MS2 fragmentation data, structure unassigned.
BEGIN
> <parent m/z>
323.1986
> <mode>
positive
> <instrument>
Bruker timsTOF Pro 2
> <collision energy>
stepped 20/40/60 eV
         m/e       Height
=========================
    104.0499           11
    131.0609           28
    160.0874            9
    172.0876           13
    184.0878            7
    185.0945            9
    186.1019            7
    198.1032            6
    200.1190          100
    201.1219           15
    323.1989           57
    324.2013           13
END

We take [M+H]+, so the intact neutral weighs 323.1986 - 1.0073 = 322.1913 Da.
Mass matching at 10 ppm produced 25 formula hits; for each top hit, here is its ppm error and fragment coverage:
C15H23FN6O -1.3 ppm, 78%
C17H26F4O -2.0 ppm, 62%
C18H22N6 +2.3 ppm, 84%
C10H26N8O2S +4.3 ppm, 66%
C15H26N6S -8.2 ppm, 78%
Of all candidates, C18H22N6 explains the product ions best (+2.3 ppm, RDBE 11).
With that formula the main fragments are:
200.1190 C12H14N3+, loss of C6H9N3
185.0945 C11H11N3+, loss of C7H12N3
172.0876 C10H10N3+, loss of C8H13N3
131.0609 C8H7N2+, loss of C10H16N4
104.0499 C7H6N+, loss of C11H17N5
Thus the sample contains 2,6-dimethyl-4-(3-{methyl[(pyrimidin-2-yl)methyl]amino}pyrrolidin-1-yl)pyridine-3-carbonitrile (C18H22N6), drawn as Cc1cc(N2CCC(N(C)Cc3ncccn3)C2)c(C#N)c(C)n1.
